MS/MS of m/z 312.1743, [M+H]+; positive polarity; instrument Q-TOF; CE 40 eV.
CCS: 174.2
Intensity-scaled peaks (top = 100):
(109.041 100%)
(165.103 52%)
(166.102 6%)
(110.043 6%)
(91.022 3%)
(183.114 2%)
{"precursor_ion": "C15H26N3O2S+", "formula": "C15H25N3O2S", "rdbe": "5", "smiles": "Cc1c(C(=O)N2CC(C)S(=O)C(C)C2)cnn1CC(C)C"}
